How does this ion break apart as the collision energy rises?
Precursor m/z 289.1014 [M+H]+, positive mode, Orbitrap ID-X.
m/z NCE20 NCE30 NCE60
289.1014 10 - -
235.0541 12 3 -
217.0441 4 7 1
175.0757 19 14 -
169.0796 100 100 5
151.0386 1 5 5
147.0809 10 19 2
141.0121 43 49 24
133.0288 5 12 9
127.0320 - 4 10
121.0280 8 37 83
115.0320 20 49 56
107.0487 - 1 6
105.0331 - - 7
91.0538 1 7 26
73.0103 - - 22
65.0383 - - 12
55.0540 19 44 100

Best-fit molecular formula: C15H16N2O2S. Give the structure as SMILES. c1cccc(OCC2CC2)c1C(=O)Nc1ncc(C)s1.
